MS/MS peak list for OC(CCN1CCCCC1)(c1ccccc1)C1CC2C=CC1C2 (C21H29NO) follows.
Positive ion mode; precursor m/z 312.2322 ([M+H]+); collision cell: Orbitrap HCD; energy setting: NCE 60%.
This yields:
peak_mz  Relative  Ion
98.0962  1.00  C6H12N+
70.0649  0.05  C4H8N+
55.0541  0.03  C4H7+
